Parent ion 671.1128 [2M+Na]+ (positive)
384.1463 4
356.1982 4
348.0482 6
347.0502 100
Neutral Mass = 324.0602
Formula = C14H16N2O3S2
Precursor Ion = C28H32N4NaO6S4+
Instrument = Bruker timsTOF Pro 2
Collision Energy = 20 eV
Ccs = 251.8
